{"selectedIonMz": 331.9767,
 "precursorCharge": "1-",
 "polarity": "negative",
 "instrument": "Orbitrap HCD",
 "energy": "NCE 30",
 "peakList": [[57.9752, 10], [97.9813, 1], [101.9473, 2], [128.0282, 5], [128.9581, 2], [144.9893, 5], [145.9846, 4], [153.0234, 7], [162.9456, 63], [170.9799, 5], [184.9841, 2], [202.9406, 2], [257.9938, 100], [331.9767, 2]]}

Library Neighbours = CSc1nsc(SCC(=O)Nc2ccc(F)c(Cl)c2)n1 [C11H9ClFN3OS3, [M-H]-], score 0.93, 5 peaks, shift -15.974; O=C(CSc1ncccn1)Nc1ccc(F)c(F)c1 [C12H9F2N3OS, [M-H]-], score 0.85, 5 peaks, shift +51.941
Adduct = [M-H]-
Formula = C9H11N5OS4
Fragments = 257.9938 C7H8N5S3-, 162.9456 C3H3N2S3-, 145.9846 C3H4N3S2-, 128.0282 C4H6N3S-, 57.9752 CNS-
Smiles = CCc1nnc(NC(=O)CSc2nc(SC)ns2)s1
